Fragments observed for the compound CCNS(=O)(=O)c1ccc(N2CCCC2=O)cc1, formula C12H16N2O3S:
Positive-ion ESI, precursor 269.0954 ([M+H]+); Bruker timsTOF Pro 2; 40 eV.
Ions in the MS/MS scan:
69.0337(0.04) (C4H5O+),
77.0392(0.04) (C6H5+),
79.0541(0.04) (C6H7+),
79.9805(0.09) (H2NO2S+),
104.0499(0.10) (C7H6N+),
106.0660(1.00) (C7H8N+),
115.0556(0.07) (C9H7+),
117.0579(0.12) (C8H7N+),
132.0452(0.13) (C8H6NO+),
132.0810(0.08) (C9H10N+),
160.0767(0.46) (C10H10NO+),
162.0923(0.30) (C10H12NO+),
176.0716(0.15)
